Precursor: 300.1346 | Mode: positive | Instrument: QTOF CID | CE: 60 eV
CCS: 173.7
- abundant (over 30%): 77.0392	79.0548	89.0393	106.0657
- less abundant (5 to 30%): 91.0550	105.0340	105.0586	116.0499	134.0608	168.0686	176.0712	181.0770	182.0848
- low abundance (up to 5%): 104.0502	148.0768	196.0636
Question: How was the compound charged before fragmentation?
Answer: [M+H-CH3OH]+
Question: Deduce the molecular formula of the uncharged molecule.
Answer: C17H21N3O4
Question: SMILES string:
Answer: COC1(c2noc(-c3ccc(CNC(C)=O)cc3)n2)CCOCC1
